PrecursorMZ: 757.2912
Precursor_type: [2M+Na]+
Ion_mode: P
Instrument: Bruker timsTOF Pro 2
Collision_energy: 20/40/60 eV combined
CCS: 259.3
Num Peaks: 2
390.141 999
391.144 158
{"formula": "C18H20F3N3O2"}
